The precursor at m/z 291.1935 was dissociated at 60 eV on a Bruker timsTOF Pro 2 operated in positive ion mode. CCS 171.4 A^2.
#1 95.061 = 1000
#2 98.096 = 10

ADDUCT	[M+H]+
CANDIDATE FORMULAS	C14H22N6O (+2.5 ppm), C12H27N4O2P (-3.2 ppm), C9H22F4N6 (+6.9 ppm), C13H26N2O5 (+7.1 ppm), C16H31ClS (+9.4 ppm); 13 CHNOPSFCl formulas within 10 ppm
FORMULA	C14H22N6O
PRECURSOR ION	C14H23N6O+
FRAGMENTS	95.061 C5H7N2+
SMILES	Cn1cc(CNC2CCCCC2n2cc(CO)nn2)cn1
